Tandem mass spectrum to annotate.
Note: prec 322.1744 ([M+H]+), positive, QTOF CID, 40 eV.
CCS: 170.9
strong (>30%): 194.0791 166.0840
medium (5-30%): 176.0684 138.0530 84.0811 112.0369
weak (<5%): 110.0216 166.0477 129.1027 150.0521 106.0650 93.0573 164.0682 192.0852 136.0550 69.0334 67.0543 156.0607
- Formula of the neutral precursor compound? C14H22F3N3O2
- Connectivity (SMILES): O=C(NC1CCCCNC1=O)C1CCN(CC(F)(F)F)CC1
